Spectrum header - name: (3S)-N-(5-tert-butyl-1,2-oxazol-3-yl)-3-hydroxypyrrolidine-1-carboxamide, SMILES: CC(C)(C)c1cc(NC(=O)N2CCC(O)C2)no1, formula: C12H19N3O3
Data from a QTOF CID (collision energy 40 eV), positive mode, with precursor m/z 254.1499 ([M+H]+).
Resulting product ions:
         m/e    Intensity
     167.082        1.000
     114.055        0.844
      70.065        0.596
      86.024        0.392
      88.076        0.360
      71.049        0.079
      68.050        0.070
     141.102        0.048
CCS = 163.6
